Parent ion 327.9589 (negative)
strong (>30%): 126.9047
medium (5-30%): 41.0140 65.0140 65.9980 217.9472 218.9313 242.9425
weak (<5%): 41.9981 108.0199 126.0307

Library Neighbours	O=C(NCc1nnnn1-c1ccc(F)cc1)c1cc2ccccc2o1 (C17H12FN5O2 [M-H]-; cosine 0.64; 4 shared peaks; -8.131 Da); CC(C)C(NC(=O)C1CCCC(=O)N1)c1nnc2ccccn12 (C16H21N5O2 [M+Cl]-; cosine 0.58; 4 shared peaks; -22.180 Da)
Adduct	[M-H]-
Formula	C10H8IN3O2
Precursor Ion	C10H7IN3O2-
Fragments	218.9313 C6H4IO-; 126.9047 I-; 108.0199 C4H2N3O-; 65.0140 C3HN2-
Diagnostic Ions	126.9047 = iodide
Smiles	Nc1nc(Oc2ccc(I)cc2)cc(=O)[nH]1
Name	2-amino-6-(4-iodophenoxy)-4-pyrimidinol
Instrument	Orbitrap ID-X
Collision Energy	60% (normalized)
